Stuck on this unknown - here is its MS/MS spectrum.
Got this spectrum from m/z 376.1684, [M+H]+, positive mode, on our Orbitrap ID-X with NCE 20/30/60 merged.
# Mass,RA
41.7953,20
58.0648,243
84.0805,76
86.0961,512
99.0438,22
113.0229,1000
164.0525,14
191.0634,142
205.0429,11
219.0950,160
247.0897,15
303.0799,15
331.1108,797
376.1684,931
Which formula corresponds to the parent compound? C19H25N3O3S
Functional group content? amide; tertiary amine; benzene ring; thiazole
SMILES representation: Cc1cc(C)c2nc(N(CCCN(C)C)C(=O)C3=COCCO3)sc2c1
